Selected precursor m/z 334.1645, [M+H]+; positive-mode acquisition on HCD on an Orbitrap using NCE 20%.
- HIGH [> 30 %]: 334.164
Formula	C18H23NO5
